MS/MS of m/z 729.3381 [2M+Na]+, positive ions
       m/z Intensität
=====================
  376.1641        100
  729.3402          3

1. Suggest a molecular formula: C20H23N3O3
2. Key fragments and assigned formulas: 376.1641 C20H23N3NaO3+
3. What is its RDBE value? 11
4. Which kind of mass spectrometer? Bruker timsTOF Pro 2
5. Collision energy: 20/40/60 eV combined
6. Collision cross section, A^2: 272.9
